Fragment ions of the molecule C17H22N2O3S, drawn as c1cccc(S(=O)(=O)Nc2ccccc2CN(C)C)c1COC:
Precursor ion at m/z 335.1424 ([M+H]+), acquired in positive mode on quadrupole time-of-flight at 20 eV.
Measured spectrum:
106.066 2 C7H8N+
150.116 5 C9H14N2+
194.098 11
244.044 4 C13H10NO2S+
258.059 82 C14H12NO2S+
260.075 7 C14H14NO2S+
290.085 11 C15H16NO3S+
335.143 100 C17H23N2O3S+
